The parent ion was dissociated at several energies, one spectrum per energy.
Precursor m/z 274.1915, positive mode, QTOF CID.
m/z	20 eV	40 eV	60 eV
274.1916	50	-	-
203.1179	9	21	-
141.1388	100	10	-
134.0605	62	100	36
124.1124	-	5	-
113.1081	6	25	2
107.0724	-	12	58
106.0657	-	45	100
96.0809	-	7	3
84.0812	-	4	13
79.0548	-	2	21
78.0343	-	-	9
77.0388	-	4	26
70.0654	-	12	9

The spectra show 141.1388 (C8H17N2+) as the strongest signal at low energy, with 106.0657 (C7H8N+) taking its place at high energy.
- Adduct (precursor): [M+H]+
- Give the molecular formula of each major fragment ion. 203.1179 C12H15N2O+; 141.1388 C8H17N2+; 134.0605 C8H8NO+; 113.1081 C6H13N2+; 107.0724 C7H9N+; 106.0657 C7H8N+; 84.0812 C5H10N+; 79.0548 C6H7+
- So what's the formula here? C16H23N3O
- Structure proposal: Cc1ccncc1CC(=O)N1CCC(N2CCCC2)C1
